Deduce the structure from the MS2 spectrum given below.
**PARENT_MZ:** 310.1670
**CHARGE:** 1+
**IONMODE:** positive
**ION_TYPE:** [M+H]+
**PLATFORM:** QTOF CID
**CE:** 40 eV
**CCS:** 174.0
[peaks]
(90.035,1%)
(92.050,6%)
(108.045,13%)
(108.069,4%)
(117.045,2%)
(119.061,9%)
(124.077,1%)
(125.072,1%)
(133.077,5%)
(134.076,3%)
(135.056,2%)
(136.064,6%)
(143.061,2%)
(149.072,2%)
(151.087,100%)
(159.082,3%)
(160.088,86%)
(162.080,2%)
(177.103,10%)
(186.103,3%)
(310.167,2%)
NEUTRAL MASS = 309.1590
PRECURSOR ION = C17H20N5O+
FRAGMENTS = 177.103 C10H13N2O+, 160.088 C9H10N3+, 151.087 C8H11N2O+, 119.061 C7H7N2+, 108.045 C6H6NO+
FORMULA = C17H19N5O
SMILES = C1CN(c2cc(OC)ccn2)CCN1c1nc(C)ccc1C#N
NAME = 2-[4-(4-methoxypyridin-2-yl)piperazin-1-yl]-6-methylpyridine-3-carbonitrile
